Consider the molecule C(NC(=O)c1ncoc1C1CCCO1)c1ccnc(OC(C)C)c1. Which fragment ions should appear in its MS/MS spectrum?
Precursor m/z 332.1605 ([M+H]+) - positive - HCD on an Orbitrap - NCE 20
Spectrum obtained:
peaks = {290.1140: (1.00, "C14H16N3O4+"), 184.0606: 0.07, 166.0499: (0.06, "C8H8NO3+"), 272.1035: (0.05, "C14H14N3O3+"), 332.1605: (0.02, "C17H22N3O4+")}
